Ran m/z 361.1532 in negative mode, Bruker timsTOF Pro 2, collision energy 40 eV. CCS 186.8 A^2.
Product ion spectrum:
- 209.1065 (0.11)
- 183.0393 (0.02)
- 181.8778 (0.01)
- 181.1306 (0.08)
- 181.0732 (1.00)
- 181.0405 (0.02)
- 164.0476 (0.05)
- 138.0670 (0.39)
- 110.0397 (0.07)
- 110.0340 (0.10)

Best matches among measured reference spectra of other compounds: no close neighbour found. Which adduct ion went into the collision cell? [M+HCOO]-. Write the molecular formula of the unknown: C16H20N4O3. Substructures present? amide; benzene ring. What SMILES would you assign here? O=C(NCc1ccccc1OCC)C1CCc2n[nH]c(=O)n2C1. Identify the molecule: N-[(2-ethoxyphenyl)methyl]-3-oxo-2H,3H,5H,6H,7H,8H-[1,2,4]triazolo[4,3-a]pyridine-6-carboxamide.
